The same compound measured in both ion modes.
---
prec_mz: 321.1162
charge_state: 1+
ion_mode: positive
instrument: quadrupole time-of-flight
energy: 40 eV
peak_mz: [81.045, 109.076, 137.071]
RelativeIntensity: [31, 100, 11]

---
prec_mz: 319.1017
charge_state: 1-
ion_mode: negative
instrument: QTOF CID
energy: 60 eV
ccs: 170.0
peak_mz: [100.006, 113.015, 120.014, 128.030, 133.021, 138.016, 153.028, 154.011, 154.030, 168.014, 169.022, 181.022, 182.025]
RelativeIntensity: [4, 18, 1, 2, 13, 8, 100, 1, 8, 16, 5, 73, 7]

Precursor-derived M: 320.1089 from 321.1162 as [M+H]+; 320.1090 from 319.1017 as [M-H]-.
Which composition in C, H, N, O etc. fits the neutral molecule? C15H14F2N4O2. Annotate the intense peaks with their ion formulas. from the [M+H]+ precursor, 137.071 C7H9N2O+, 109.076 C6H9N2+, 81.045 C4H5N2+. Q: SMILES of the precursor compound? CCn1ccc(CC(=O)N2CC(=O)Nc3cc(F)c(F)cc32)n1.
